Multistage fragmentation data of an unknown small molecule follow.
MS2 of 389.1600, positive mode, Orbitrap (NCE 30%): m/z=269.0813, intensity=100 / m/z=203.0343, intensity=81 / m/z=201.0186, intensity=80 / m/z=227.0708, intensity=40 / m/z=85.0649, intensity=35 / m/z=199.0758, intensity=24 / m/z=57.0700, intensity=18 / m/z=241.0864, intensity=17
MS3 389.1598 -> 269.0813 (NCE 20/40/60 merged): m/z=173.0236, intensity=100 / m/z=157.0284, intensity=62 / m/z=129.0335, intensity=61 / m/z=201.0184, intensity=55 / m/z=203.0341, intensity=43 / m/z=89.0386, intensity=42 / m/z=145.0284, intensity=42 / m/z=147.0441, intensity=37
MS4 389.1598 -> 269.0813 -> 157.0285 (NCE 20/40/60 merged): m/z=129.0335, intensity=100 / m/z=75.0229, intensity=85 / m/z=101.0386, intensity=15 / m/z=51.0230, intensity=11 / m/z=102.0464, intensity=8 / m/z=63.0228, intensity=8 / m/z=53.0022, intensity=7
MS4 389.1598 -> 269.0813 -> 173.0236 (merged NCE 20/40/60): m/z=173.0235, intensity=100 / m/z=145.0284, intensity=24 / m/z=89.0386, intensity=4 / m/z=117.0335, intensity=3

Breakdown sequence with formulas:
C21H25O7+ -(C5H12O3)-> C16H13O4+ -(C6H8O2)-> C10H5O2+
C21H25O7+ -(C5H12O3)-> C16H13O4+ -(C6H8O)-> C10H5O3+
1. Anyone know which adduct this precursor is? [M+H]+
2. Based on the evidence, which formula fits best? C21H24O7
3. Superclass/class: Furanocoumarins
4. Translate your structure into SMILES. C(C(=O)OC(COc1c2occc2cc2ccc(=O)oc12)C(C)(C)O)C(C)C
5. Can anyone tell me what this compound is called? Heraclenol 2'-O-isovalerate
